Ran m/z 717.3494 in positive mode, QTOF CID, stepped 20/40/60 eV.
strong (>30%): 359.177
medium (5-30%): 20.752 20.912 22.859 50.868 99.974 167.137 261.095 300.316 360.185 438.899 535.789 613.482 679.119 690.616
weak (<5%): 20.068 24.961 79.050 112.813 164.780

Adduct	[2M+H]+
Neutral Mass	358.1715
Formula	C20H26N2O2S
Fragments	261.095 C15H17O2S+, 99.974 C2N2OS+
Smiles	C12(CCC1)CN(S(=O)(=O)CC1(C#N)CCCC1)CC2c1ccccc1
Name	1-[({8-phenyl-6-azaspiro[3.4]octan-6-yl}sulfonyl)methyl]cyclopentane-1-carbonitrile
